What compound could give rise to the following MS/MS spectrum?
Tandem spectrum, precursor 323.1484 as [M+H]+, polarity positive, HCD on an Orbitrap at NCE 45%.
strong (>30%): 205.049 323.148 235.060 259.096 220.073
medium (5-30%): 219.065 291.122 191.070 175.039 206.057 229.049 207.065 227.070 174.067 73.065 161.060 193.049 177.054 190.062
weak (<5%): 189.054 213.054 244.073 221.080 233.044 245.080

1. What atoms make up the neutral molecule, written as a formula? C17H22O6
2. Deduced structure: COc1cc2oc(=O)ccc2c(OC)c1CC(O)C(C)(C)OC
3. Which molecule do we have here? 6-[(2S)-2-hydroxy-3-methoxy-3-methylbutyl]-5,7-dimethoxychromen-2-one
